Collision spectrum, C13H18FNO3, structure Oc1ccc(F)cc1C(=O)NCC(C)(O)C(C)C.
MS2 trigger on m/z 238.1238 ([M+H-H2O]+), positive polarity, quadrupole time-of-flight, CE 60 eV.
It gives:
83.0293 100 C5H4F+
111.0242 32 C6H4FO+
139.0192 31 C7H4FO2+
Ion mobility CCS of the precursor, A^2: 151.3
